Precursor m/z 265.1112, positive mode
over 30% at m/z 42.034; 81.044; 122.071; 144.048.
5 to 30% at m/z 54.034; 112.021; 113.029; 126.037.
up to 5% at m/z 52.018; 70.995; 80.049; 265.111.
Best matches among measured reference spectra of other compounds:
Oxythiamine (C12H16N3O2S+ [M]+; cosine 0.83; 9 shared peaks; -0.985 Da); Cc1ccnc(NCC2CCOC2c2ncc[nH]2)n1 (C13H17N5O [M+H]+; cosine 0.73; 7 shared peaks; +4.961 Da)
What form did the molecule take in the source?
[M]+
What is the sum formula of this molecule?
C12H17N4OS+
Fragment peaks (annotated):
144.048 C6H10NOS+; 126.037 C6H8NS+; 122.071 C6H8N3+; 113.029 C5H7NS+; 112.021 C5H6NS+
Structural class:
Diazines / Pyrimidines and pyrimidine derivatives
Natural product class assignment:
Alkaloids / Nicotinic acid alkaloids / Pyridine alkaloids
Please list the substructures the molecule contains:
alcohol; thiazole; pyrimidine
Compound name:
thiamine
Q: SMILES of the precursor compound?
Cc1ncc(C[n+]2csc(CCO)c2C)c(N)n1
Which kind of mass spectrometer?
Orbitrap ID-X, MSn scans merged into one pseudo-MS2
Collision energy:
merged NCE 15/20/40/60
